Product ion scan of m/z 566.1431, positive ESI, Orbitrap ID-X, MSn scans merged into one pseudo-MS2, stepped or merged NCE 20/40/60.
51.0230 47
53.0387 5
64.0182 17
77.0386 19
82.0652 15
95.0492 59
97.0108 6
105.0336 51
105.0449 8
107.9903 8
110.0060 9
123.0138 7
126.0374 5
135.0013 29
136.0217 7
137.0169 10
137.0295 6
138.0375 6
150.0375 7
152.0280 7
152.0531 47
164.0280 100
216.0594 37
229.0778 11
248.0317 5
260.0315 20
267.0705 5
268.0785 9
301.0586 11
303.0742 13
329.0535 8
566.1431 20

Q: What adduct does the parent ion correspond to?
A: [M+H]+
Q: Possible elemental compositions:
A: C18H33F5NO7PS2 (+0.4 ppm), C29H23N7O2S2 (+0.6 ppm), C27H25FN5O4PS (+1.7 ppm), C21H33ClF4N3O2PS2 (-3.2 ppm), C20H37ClNO9PS2 (+4.0 ppm); 330 CHNOPSFCl formulas within 5 ppm
Q: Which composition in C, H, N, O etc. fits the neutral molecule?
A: C29H23N7O2S2
Q: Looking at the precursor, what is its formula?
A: C29H24N7O2S2+
Q: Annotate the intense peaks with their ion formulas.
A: 164.0280 C7H6N3S+, 152.0531 C8H10NS+, 105.0336 C7H5O+
Q: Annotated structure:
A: O=C(c1ccccc1)c1ccc2nc(NC(=O)c3csc(C4CCN(c5ncnc6ccsc56)CC4)n3)[nH]c2c1
